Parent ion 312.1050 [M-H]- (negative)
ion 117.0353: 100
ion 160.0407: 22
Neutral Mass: 313.1114
Formula: C18H16FNO3
Smiles: O=C(NCC(CO)c1ccc(F)cc1)c1coc2ccccc12
Name: N-[2-(4-fluorophenyl)-3-hydroxypropyl]-1-benzofuran-3-carboxamide
Instrument: Bruker timsTOF Pro 2
Collision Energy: 40 eV
Ccs: 173.6
